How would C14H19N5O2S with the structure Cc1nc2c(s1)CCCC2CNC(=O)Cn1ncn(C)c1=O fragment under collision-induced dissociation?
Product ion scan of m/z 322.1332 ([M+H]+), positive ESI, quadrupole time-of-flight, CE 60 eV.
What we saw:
91.0545 (100), 97.0109 (64, C5H5S+), 125.0424 (45, C7H9S+), 166.0693 (36, C9H12NS+), 81.0701 (25), 112.0510 (22, C4H6N3O+), 150.0377 (16, C8H8NS+), 79.0544 (15), 108.0808 (13, C7H10N+), 164.0536 (9, C9H10NS+), 151.0445 (8, C8H9NS+), 93.0577 (8, C6H7N+)
CCS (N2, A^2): 169.9
